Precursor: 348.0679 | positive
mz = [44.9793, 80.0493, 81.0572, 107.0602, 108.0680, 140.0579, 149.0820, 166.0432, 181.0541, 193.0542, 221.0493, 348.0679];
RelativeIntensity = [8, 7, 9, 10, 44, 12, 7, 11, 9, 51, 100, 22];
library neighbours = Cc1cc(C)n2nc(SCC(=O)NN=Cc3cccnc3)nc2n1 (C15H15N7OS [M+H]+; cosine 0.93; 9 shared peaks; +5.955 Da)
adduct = [M+H]+
neutral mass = 347.0608
formula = C15H14ClN5OS
groups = amide, thioether, benzene ring, pyrimidine, aryl chloride
smiles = Cc1cc(C)n2nc(SCC(=O)Nc3ccc(Cl)cc3)nc2n1
instrument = Orbitrap ID-X, MSn scans merged into one pseudo-MS2
collision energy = NCE 20/30/40/60 merged
